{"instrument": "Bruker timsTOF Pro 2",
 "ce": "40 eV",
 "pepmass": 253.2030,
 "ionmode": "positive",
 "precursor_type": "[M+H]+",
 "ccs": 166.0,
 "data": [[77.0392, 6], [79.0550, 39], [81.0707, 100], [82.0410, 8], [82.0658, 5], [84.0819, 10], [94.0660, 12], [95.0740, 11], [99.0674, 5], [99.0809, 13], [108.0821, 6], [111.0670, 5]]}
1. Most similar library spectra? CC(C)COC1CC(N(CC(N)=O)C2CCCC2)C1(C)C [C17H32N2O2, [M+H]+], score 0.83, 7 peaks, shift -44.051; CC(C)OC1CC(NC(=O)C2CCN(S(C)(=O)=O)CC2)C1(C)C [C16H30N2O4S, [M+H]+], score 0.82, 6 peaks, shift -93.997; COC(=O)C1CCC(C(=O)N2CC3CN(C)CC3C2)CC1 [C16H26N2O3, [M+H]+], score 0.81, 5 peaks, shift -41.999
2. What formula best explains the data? C13H24N4O
3. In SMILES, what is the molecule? CC(C)(C)n1cc(CNC2CCCOCC2)nn1
